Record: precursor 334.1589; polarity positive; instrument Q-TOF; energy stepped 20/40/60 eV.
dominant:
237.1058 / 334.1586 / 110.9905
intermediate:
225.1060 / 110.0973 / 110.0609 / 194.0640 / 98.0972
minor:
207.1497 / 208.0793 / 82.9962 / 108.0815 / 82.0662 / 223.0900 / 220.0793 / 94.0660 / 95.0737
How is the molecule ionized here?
[M+H]+
Mass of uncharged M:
333.1511
Assign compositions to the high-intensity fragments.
237.1058 C12H17N2OS+; 225.1060 C11H17N2OS+; 110.9905 C5H3OS+; 110.0973 C7H12N+; 110.0609 C6H8NO+
Proposed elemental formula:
C17H23N3O2S
Compound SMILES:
Cc1nc(CN2CCC(CNC(=O)c3cccs3)CC2)oc1C
